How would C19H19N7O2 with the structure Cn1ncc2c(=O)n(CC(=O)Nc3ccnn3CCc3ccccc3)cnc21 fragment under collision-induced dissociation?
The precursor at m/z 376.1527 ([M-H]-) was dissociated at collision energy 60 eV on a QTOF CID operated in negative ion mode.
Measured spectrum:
149.0468:100[C6H5N4O-] 108.0209:21[C4H2N3O-] 163.0633:19[C7H7N4O-] 79.0304:12[C4H3N2-] 134.0235:11 148.0389:9 106.0414:4[C5H4N3-] 108.0570:4[C5H6N3-]
CCS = 187.3
